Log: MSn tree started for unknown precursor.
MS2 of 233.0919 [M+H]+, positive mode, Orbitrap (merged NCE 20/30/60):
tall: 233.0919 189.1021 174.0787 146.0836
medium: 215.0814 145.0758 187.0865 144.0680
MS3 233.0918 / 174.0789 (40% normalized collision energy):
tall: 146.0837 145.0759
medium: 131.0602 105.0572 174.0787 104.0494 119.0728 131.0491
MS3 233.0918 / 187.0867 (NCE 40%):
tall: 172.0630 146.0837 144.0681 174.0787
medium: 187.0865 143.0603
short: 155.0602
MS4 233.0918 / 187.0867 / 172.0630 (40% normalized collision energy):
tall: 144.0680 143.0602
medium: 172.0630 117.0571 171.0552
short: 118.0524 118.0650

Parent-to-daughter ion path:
C12H13N2O3+, minus C2H3O2 gives C10H10N2O+
C12H13N2O3+, minus CH2O2 gives C11H11N2O+, minus CH3 gives C10H8N2O+
Identify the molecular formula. C12H12N2O3. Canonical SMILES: COc1ccc(-n2nc(C(=O)O)cc2C)cc1.
